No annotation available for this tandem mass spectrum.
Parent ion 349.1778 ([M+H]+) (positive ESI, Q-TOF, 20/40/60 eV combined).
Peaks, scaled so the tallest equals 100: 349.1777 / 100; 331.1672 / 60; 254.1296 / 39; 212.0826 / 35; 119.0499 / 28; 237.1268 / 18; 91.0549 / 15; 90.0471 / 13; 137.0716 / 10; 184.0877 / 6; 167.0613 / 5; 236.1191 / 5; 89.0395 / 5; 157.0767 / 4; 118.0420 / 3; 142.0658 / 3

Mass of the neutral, [M+H]+ basis: 349.1778 - 1.0073 = 348.1705 Da
Only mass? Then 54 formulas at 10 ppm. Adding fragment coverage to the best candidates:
C16H21FN6O2 -1.4 ppm, 98%
C19H20N6O +1.9 ppm, 100%
C17H25N4O2P -2.8 ppm, 98%
Tied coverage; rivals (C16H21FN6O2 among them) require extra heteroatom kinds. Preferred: C19H20N6O, +1.9 ppm, RDBE 13.
Breaking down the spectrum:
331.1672 C19H19N6+, loss of water (H2O)
254.1296 C15H16N3O+, loss of C4H5N3
212.0826 C12H10N3O+, loss of C7H11N3
184.0877 C11H10N3+, loss of C8H11N3O
119.0499 C8H7O+, loss of C11H14N6
91.0549 C7H7+, loss of C12H14N6O; benzyl/tropylium
90.0471 C7H6+, loss of C12H15N6O
Record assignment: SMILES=O=C(Nc1cc2n(n1)CCCC2)c1cccc(CNc2ccncn2)c1; formula=C19H20N6O
